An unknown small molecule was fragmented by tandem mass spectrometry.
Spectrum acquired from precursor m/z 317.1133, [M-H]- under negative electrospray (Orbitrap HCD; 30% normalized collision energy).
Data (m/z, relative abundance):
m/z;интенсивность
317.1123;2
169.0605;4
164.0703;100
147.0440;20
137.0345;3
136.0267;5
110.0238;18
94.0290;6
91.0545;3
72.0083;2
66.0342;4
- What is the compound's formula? C16H18N2O5
- SMILES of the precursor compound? COc1cc(CCC(=O)NC(Cc2ccccc2)C(=O)O)on1
